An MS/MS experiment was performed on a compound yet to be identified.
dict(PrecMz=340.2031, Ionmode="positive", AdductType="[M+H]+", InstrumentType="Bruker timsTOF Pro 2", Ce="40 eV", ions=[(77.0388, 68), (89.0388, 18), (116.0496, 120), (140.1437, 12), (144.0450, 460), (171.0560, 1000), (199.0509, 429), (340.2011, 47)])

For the [M+H]+ case the neutral comes to 340.2031 - 1.0073 = 339.1958 Da.
With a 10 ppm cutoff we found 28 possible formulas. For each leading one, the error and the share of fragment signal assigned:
C18H30NO3P -1.5 ppm, 78%
C19H30ClNO2 -2.0 ppm, 72%
C20H25N3O2 +3.4 ppm, 100%
C15H26ClN7 +5.9 ppm, 100%
Tie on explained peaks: C20H25N3O2 vs C15H26ClN7. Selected C20H25N3O2 at +3.4 ppm, RDBE 10.
Can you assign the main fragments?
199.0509 C11H7N2O2+, loss of C9H19N
171.0560 C10H7N2O+, loss of C10H19NO
77.0388 C6H5+, loss of C14H21N3O2; phenyl
The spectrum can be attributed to 2-[4-methyl-4-(propan-2-yl)piperidine-1-carbonyl]-5-phenoxypyrazine, C20H25N3O2, O=C(c1cnc(Oc2ccccc2)cn1)N1CCC(C)(C(C)C)CC1.
